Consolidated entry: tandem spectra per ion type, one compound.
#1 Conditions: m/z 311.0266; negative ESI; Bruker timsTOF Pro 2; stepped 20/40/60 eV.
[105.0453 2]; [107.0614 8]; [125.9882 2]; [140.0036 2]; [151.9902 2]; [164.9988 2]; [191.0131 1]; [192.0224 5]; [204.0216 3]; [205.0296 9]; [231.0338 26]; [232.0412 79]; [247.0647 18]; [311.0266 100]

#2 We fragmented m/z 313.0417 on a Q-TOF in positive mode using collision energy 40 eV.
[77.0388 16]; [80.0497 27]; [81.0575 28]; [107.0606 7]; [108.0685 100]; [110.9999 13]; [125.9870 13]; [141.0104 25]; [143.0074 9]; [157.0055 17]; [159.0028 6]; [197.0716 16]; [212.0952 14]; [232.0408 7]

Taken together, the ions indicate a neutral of 312.0339 from 311.0266 as [M-H]-; 312.0344 from 313.0417 as [M+H]+.
1. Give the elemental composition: C13H13ClN2O3S
2. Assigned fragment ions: from the [M+H]+ precursor, 141.0104 C7H6ClO+; 110.9999 C6H4Cl+; 108.0685 C6H8N2+; 80.0497 C5H6N+; 77.0388 C6H5+
3. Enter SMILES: COc1ccc(S(=O)(=O)Nc2cc(C)ccn2)cc1Cl
